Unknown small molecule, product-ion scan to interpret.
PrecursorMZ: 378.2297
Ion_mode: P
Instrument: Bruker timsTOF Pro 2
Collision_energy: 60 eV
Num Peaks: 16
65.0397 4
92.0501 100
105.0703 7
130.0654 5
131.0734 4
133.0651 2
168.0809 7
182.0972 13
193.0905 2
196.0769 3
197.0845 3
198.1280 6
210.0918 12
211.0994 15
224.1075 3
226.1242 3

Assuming [M+H]+, what neutral mass results? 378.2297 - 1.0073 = 377.2224 Da.
Got 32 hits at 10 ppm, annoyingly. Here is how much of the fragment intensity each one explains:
C19H28FN5O2 -0.7 ppm, 90%
C20H32N3O2P -2.1 ppm, 90%
C22H27N5O +2.3 ppm, 97%
C22H32FNOS +9.4 ppm, 90%
Formula C22H27N5O matches the most product ion signal (+2.3 ppm, 12 rings plus double bonds).
Annotated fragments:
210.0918 C14H12NO+, loss of C8H16N4
198.1280 C14H16N+, loss of C8H12N4O
182.0972 C13H12N+, loss of C9H16N4O
168.0809 C12H10N+, loss of C10H18N4O
131.0734 C9H9N+, loss of C13H19N4O
130.0654 C9H8N+, loss of C13H20N4O
105.0703 C8H9+, loss of C14H19N5O
92.0501 C6H6N+, loss of C16H22N4O
65.0397 C5H5+, loss of C17H23N5O
Cleaved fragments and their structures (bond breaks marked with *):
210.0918 *c1cc(C)c(OCc2ccccn2)c(C)c1
198.1280 *c1c(C)cc(CN2CCCC(*)C2)cc1C
105.0703 *c1cc(C)c(*)c(C)c1
92.0501 *Cc1ccccn1
Compound: Cc1cc(CN2CCCC(n3cncn3)C2)cc(C)c1OCc1ccccn1; Formula: C22H27N5O
